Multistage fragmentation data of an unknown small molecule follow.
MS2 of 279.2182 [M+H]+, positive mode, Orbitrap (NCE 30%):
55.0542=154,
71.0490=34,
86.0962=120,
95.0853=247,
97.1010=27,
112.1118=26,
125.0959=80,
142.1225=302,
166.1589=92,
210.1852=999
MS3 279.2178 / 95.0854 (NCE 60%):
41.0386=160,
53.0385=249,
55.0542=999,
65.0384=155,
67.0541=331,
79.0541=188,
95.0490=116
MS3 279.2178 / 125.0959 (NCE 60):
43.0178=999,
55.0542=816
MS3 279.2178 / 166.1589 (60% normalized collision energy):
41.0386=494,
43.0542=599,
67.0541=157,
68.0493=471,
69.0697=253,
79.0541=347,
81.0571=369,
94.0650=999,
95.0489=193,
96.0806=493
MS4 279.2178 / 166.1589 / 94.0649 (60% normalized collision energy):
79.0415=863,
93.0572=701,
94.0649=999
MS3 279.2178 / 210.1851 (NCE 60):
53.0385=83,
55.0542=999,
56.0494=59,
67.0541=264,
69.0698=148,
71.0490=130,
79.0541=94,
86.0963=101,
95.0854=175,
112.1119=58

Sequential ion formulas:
C15H27N4O+, minus C8H16N4O gives C7H11+
C15H27N4O+, minus C7H14N4 gives C8H13O+
C15H27N4O+, minus C4H7N3O gives C11H20N+, minus C5H12 gives C6H8N+
C15H27N4O+, minus C2H3N3 gives C13H24NO+
1. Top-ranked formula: C15H26N4O
2. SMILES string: CC(NC1CCOC2(CCC2)C1)C(C)(C)n1cncn1
